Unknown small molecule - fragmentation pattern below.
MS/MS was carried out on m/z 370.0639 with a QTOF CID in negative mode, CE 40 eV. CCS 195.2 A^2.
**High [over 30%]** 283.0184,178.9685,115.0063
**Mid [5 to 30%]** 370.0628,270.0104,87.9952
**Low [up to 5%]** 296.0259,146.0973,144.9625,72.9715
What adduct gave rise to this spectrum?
[M-H]-
Best-fit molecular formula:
C15H18ClN3O4S
What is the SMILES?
CCC(Cc1ccc(NS(=O)(=O)c2c(Cl)cnn2C)cc1)C(=O)O
Compound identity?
2-{[4-(4-chloro-1-methyl-1H-pyrazole-5-sulfonamido)phenyl]methyl}butanoic acid
